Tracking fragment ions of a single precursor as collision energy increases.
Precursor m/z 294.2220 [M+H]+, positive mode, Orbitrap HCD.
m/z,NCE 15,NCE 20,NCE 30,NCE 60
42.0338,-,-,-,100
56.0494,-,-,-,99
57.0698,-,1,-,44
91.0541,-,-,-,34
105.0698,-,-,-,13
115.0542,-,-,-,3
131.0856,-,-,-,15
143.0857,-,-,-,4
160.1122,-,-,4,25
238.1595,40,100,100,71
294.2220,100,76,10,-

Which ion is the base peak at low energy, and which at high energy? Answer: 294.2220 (C21H28N+) and 42.0338 (C2H4N+), respectively.
Question: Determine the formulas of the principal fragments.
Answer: 238.1595 C17H20N+, 160.1122 C11H14N+, 131.0856 C10H11+, 105.0698 C8H9+, 91.0541 C7H7+, 57.0698 C4H9+, 56.0494 C3H6N+, 42.0338 C2H4N+
Question: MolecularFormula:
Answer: C21H27N
Question: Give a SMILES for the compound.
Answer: CC(C)(C)N1CCC(c2ccccc2)(c2ccccc2)CC1
Question: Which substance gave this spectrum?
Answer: Budipine
